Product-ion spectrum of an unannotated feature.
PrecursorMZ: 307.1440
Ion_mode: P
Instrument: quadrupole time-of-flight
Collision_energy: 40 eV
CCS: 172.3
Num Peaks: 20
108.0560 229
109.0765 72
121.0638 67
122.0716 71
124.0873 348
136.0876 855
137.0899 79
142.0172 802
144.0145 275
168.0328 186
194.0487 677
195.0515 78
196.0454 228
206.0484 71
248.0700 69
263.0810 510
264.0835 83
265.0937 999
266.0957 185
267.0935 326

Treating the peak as [M+H]+ leaves a neutral of 307.1440 - 1.0073 = 306.1367 Da.
Considering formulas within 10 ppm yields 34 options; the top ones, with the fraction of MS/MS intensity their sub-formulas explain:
C9H16F2N8O2 +1.0 ppm, 59%
C11H22N4O4S +1.8 ppm, 64%
C14H19ClN6 +2.5 ppm, 64%
C12H15FN8O +4.7 ppm, 65%
C15H14N8 +8.4 ppm, 52%
Tie-break: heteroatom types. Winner C14H19ClN6 (+2.5 ppm, RDBE 8); runner-up C12H15FN8O needs more element kinds.
Product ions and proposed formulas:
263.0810 C11H12ClN6+, loss of C3H8
194.0487 C9H9ClN3+, loss of C5H11N3
168.0328 C7H7ClN3+, loss of C7H13N3
142.0172 C5H5ClN3+, loss of C9H15N3
136.0876 C7H10N3+, loss of C7H10ClN3
124.0873 C6H10N3+, loss of C8H10ClN3
122.0716 C6H8N3+, loss of C8H12ClN3
109.0765 C6H9N2+, loss of C8H11ClN4
108.0560 C5H6N3+, loss of C9H14ClN3
Taken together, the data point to 5-chloro-2-{4-[4-(propan-2-yl)-4H-1,2,4-triazol-3-yl]piperidin-1-yl}pyrimidine (C14H19ClN6; CC(C)n1cnnc1C1CCN(c2ncc(Cl)cn2)CC1).
